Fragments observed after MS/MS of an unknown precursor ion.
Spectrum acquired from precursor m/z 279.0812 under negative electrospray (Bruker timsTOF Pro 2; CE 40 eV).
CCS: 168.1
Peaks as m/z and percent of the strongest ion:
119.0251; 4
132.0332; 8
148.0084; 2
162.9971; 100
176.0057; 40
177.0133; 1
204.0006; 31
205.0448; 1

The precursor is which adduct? [M-H]-
Molecular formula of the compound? C13H16N2O3S
Suggested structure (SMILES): C(=O)(CSc1nc2ccc(OCC)cc2[nH]1)OCC
